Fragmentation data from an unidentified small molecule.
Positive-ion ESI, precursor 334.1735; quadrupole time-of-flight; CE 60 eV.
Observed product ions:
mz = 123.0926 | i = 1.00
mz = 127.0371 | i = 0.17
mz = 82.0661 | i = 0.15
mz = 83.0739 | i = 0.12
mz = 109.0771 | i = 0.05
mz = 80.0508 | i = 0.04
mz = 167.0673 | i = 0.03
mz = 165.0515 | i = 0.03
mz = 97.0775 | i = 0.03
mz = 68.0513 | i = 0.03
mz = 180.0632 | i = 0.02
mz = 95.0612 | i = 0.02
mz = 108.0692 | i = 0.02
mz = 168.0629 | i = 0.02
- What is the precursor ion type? [M+H]+
- Parent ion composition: C18H22F2N3O+
- Which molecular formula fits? C18H21F2N3O
- Canonical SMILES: Cc1n[nH]c(C)c1C(C)C(=O)N1CCc2c(F)cc(F)cc2C1C
